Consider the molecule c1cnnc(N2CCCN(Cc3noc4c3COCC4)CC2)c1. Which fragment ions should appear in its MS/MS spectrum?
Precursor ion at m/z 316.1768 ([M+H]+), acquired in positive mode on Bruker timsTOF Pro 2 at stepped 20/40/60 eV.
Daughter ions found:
MINOR [≤ 5 %]: [81.0457 / 95.0610 / 96.0569 / 106.0405 / 107.0611 / 120.0576 / 163.0980]
INTERMEDIATE [5–30 %]: [122.0720 / 134.0721 / 148.0876 / 162.1034 / 191.1299]
DOMINANT [> 30 %]: [108.0562 / 136.0877 / 316.1779]
CCS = 171.7
